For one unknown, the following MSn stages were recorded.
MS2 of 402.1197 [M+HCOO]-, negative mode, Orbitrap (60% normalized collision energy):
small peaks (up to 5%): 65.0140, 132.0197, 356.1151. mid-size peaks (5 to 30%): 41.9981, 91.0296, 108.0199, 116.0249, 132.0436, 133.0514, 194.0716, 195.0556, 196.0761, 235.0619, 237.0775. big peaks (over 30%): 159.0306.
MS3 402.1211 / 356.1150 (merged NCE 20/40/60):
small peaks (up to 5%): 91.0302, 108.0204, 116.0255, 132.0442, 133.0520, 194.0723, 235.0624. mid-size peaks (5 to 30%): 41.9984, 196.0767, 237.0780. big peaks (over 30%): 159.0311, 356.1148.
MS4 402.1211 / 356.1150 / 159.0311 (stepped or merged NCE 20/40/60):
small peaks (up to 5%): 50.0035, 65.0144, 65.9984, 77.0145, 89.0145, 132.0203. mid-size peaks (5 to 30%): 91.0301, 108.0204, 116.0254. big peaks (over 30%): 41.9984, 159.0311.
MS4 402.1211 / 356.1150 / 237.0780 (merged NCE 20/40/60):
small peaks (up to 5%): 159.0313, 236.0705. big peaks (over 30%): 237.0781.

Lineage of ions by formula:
C21H16N5O4-, minus CH2O2 gives C20H14N5O2-, minus C13H11NO gives C7H3N4O-
C21H16N5O4-, minus CH2O2 gives C20H14N5O2-, minus C7H5NO gives C13H9N4O-
formula	C20H15N5O2
smiles	c1(C(=O)Nc2ccc3nncn3c2)cccc(C(=O)Nc2ccccc2)c1
